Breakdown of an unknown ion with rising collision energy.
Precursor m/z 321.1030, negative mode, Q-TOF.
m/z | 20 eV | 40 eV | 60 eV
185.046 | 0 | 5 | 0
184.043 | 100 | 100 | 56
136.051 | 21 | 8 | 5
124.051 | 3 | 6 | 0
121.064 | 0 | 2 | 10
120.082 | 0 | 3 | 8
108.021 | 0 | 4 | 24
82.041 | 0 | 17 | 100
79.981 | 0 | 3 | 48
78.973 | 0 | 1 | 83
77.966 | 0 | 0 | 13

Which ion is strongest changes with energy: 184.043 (C8H10NO2S-) at the low end, 82.041 (C3H4N3-) at the high end.
1. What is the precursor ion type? [M-H]-
2. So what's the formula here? C14H18N4O3S
3. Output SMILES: CCc1ccccc1S(=O)(=O)NCCC(=O)Nc1ncc[nH]1
